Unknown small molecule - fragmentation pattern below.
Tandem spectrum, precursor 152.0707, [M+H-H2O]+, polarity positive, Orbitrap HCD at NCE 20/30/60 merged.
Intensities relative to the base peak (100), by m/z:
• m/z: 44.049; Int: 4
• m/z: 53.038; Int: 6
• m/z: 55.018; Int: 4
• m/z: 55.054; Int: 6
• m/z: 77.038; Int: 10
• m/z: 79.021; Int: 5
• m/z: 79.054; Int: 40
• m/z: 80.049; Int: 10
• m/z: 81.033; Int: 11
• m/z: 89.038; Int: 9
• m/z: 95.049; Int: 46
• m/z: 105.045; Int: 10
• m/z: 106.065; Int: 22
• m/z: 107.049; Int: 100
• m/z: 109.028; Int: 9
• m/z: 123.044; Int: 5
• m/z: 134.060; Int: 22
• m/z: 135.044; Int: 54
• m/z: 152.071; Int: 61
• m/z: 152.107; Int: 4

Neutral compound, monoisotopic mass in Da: 169.0739
Write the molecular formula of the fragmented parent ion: C8H10NO2+
Major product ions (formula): 135.044 C8H7O2+; 134.060 C8H8NO+; 107.049 C7H7O+; 106.065 C7H8N+; 95.049 C6H7O+; 81.033 C5H5O+; 79.054 C6H7+; 77.038 C6H5+
Any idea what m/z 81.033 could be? C5H5O+
Can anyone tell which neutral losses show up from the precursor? H3N (ammonia) to 135.044, H2O (water) to 134.060
Key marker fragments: 77.038 = phenyl
Which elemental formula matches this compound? C8H11NO3
RDB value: 4
What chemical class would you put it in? Benzenoids > Phenols > Benzenediols
Identify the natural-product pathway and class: Alkaloids > Tyrosine alkaloids > Phenylethylamines
functional_groups: phenol; alcohol; primary amine; benzene ring
Which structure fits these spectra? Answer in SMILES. NCC(O)c1ccc(O)c(O)c1
Compound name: norepinephrine
Biological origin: Vicia faba, Portulaca oleracea, Homo sapiens and 1 more
